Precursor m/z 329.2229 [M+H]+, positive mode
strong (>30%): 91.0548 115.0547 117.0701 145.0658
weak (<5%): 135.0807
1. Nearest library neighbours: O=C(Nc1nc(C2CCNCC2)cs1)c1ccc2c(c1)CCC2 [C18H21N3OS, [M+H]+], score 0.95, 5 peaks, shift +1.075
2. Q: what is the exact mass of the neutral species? 328.2151
3. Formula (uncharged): C20H28N2O2
4. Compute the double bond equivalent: 8
5. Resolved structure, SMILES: C1CC(C2CC(N)CCO2)CCN1C(=O)c1ccc2c(c1)CCC2
6. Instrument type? Bruker timsTOF Pro 2
7. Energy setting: 60 eV
8. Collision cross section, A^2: 187.1
